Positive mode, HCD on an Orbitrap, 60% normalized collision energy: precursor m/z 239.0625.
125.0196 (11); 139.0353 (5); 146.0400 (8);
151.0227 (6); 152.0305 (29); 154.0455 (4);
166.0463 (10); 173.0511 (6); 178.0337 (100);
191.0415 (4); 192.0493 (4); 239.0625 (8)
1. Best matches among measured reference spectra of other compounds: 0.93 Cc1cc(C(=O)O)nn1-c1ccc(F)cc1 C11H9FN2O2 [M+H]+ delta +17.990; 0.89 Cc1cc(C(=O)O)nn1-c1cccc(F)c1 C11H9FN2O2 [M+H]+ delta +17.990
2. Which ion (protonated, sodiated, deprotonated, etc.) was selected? [M+H]+
3. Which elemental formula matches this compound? C11H8F2N2O2
4. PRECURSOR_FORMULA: C11H9F2N2O2+
5. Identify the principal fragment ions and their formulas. 191.0415 C10H5F2N2+, 178.0337 C9H4F2N2+, 173.0511 C10H6FN2+
6. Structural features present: carboxylic acid; benzene ring; pyrazole; aryl fluoride
7. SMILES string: Cc1cc(C(=O)O)nn1-c1ccc(F)cc1F
